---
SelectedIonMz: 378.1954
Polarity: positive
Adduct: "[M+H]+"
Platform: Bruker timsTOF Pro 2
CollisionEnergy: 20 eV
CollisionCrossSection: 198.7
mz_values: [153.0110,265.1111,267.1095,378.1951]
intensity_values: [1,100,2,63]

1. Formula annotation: C20H28ClN3O2
2. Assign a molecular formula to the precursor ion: C20H29ClN3O2+
3. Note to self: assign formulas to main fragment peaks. 265.1111 C14H18ClN2O+
4. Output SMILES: Cc1ccc(C(=O)N2CCN(C(C)C(=O)N3CCCCC3)CC2)cc1Cl
